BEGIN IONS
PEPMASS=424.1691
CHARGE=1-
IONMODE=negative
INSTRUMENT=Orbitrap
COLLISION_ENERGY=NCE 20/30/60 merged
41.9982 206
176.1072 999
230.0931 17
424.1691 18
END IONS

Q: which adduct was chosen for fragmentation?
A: [M-H]-
Q: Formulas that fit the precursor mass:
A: C17H28N7O2PS (+0.2 ppm), C23H27N3O3S (-2.2 ppm), C14H29FN7O3PS (-2.5 ppm), C11H24F5N9OS (+4.5 ppm); 70 CHNOPSFCl formulas within 5 ppm
Q: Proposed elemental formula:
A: C23H27N3O3S
Q: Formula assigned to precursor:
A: C23H26N3O3S-
Q: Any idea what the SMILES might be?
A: C(=O)(c1ccccc1NC(=S)NC(=O)c1ccc(C(C)(C)C)cc1)N1CCOCC1
